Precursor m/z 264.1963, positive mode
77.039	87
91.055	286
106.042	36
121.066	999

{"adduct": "[M+H]+", "candidate_formulas": "C9H25N7S (-0.7 ppm), C16H25NO2 (+1.9 ppm), C13H26FNO3 (-2.5 ppm), C11H26ClN5 (+5.1 ppm), C9H22FN7O (+7.7 ppm)", "formula": "C16H25NO2", "fragments": "121.066 C8H9O+, 106.042 C7H6O+, 91.055 C7H7+, 77.039 C6H5+", "diagnostic_ions": "91.055 = benzyl/tropylium; 77.039 = phenyl", "smiles": "COc1cccc(CNCC2CCOC2C(C)C)c1", "name": "[(3-methoxyphenyl)methyl]({[(2R,3R)-2-(propan-2-yl)oxolan-3-yl]methyl})amine", "instrument": "Bruker timsTOF Pro 2", "collision_energy": "40 eV", "ccs": "164.4"}
